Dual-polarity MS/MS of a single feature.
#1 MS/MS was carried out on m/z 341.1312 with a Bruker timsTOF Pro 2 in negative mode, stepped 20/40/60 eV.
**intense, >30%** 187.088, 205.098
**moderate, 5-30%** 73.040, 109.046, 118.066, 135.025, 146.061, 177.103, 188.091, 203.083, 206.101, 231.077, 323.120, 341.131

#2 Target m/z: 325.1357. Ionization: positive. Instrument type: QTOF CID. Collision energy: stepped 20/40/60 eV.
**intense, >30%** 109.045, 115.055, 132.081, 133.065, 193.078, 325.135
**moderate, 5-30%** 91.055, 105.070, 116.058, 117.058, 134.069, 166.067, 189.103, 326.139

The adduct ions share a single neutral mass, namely 342.1385 from 341.1312 as [M-H]-, 342.1390 from 325.1357 as [M+H-H2O]+.
{"formula": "C19H19FN2O3", "fragments": "from the [M+H-H2O]+ precursor, 193.078 C10H10FN2O+, 133.065 C9H9O+, 117.058 C8H7N+, 115.055 C9H7+, 109.045 C7H6F+", "smiles": "c1ccc(CC(=O)NCC(=O)NC2c3ccccc3CC2O)cc1F"}
